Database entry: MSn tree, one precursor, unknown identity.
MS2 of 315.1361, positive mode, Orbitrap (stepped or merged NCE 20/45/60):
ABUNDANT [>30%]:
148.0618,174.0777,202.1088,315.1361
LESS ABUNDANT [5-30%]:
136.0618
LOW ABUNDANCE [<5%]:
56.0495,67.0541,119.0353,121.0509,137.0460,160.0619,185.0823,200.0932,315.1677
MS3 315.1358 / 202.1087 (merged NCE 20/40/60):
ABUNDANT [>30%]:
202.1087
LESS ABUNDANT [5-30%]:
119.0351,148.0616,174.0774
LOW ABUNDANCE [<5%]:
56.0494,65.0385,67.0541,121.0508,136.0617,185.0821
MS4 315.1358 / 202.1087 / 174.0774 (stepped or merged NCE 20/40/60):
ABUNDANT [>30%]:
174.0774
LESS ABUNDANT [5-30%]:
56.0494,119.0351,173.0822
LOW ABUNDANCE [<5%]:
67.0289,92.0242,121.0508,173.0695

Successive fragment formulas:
C15H16FN6O+, minus C5H4FNO gives C10H12N5+, minus C2H4 gives C8H8N5+
Which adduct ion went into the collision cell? [M+H]+
Anyone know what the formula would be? C15H15FN6O
What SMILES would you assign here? [nH]1cnc2ncnc(N3CCC(COc4ccc(F)cn4)C3)c12
